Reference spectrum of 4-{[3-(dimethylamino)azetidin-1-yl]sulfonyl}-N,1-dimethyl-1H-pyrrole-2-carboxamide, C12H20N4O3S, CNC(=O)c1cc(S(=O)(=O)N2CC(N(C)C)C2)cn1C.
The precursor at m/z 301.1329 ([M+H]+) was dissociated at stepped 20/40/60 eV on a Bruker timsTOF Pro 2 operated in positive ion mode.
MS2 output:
72.0810 (0.09) = C4H10N+; 78.0341 (0.15) = C5H4N+; 80.0497 (0.06) = C5H6N+; 84.0811 (0.24) = C5H10N+; 96.0448 (0.10); 124.0405 (0.07); 137.0713 (0.08) = C7H9N2O+; 151.0873 (0.11); 153.0668 (1.00); 201.0333 (0.94) = C7H9N2O3S+; 256.0755 (0.11) = C10H14N3O3S+; 301.1334 (0.61) = C12H21N4O3S+
